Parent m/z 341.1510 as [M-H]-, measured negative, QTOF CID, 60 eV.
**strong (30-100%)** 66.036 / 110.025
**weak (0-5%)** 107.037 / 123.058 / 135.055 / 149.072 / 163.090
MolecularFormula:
C19H22N2O4
Assign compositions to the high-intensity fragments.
110.025 C5H4NO2-; 66.036 C4H4N-
Best-matching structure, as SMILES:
O=C(O)CC1CN(C(=O)c2cccn2CCc2ccccc2)CCO1
Assigned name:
2-{4-[1-(2-phenylethyl)-1H-pyrrole-2-carbonyl]morpholin-2-yl}acetic acid
